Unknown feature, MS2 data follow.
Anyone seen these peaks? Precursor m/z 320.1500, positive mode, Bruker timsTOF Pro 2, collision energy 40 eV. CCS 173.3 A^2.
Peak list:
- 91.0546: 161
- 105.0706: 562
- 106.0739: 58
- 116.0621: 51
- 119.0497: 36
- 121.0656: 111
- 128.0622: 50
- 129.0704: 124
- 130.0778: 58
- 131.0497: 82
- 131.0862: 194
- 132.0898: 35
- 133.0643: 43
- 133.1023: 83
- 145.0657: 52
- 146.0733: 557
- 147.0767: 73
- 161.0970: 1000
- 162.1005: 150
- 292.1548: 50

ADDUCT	[M+H]+
FORMULA	C17H21NO5
SMILES	COc1cc(C2(C(=O)N3CCOC(C(=O)O)C3)CC2)ccc1C
NAME	4-[1-(3-methoxy-4-methylphenyl)cyclopropanecarbonyl]morpholine-2-carboxylic acid
